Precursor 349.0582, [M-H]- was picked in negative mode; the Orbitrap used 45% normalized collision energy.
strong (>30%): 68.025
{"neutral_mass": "350.0656", "formula": "C17H16ClFN2OS", "precursor_ion": "C17H15ClFN2OS-", "rdbe": "10"}
